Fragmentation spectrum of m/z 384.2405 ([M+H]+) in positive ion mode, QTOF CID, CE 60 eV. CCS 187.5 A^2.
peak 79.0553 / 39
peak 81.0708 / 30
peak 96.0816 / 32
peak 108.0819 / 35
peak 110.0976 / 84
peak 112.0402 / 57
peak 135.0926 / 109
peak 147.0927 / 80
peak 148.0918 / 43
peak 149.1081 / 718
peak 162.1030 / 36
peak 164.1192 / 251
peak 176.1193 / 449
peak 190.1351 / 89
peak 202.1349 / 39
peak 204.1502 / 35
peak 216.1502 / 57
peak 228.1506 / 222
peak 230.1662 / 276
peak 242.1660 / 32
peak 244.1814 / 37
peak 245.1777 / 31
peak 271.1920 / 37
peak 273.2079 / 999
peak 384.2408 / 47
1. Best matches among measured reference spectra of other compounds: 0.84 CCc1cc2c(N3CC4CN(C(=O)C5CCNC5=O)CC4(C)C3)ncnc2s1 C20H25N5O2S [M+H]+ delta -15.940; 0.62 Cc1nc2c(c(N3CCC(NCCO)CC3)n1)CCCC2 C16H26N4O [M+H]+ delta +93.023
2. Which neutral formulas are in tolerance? C20H34ClN3O2 (-1.9 ppm), C21H29N5O2 (+2.9 ppm), C13H33N7O4S (+4.6 ppm); 35 CHNOPSFCl formulas within 10 ppm
3. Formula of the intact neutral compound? C21H29N5O2
4. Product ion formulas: 273.2079 C16H25N4+, 176.1193 C10H14N3+, 149.1081 C9H13N2+
5. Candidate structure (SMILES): Cc1nc2c(c(N3CC4CN(C(=O)C5CCNC5=O)CC4(C)C3)n1)CCCC2
